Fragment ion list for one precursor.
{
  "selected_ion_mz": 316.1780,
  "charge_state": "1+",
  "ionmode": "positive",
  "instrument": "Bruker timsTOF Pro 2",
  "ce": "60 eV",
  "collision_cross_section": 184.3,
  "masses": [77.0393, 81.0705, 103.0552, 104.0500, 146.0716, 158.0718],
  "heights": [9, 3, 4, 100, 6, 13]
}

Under [M+H]+, neutral M equals 316.1780 - 1.0073 = 315.1707 Da.
A 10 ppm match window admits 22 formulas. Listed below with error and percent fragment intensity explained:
C16H21N5O2 +3.8 ppm, 100%
C11H19F2N9 -7.7 ppm, 90%
C21H21N3 -9.0 ppm, 100%
The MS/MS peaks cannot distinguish C16H21N5O2 from C21H21N3. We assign C16H21N5O2 (+3.8 ppm error, RDBE 9).
Working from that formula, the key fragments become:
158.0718 C9H8N3+, loss of C7H14N2O2
146.0716 C8H8N3+, loss of C8H14N2O2
104.0500 C7H6N+, loss of C9H16N4O2
77.0393 C6H5+, loss of C10H17N5O2; phenyl
Structural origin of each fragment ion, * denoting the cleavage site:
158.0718 *Cc1nc(-c2ccccc2)n[nH]1
146.0716 *c1nc(-c2ccccc2)n[nH]1
77.0393 *c1ccccc1
These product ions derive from O=C(NCc1nc(-c2ccccc2)n[nH]1)NC1CCC(O)CC1, molecular formula C16H21N5O2.
